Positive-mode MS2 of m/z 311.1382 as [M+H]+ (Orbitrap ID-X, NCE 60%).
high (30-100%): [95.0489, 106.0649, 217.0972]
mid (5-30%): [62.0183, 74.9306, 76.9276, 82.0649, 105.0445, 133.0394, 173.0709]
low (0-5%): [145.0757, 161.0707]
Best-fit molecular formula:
C18H18N2O3
Which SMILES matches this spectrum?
O=C(Nc1ccc(N2CCCCC2=O)cc1)Oc1ccccc1
State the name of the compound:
phenyl N-[4-(2-oxopiperidin-1-yl)phenyl]carbamate
